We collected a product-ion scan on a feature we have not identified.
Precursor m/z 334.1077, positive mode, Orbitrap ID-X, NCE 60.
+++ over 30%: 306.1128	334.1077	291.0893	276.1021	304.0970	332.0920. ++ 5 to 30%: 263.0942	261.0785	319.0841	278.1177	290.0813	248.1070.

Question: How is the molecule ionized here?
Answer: [M]+
Question: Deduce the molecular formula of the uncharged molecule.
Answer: C20H16NO4+
Question: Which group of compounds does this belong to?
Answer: Protoberberine alkaloids and derivatives
Question: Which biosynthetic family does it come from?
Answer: Alkaloids; Tyrosine alkaloids; Protoberberine alkaloids
Question: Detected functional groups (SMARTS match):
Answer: benzene ring, pyridine
Question: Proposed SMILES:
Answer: Cc1c2[n+](cc3c4c(ccc13)OCO4)CCc1cc3c(cc1-2)OCO3
Question: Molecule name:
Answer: Corysamine
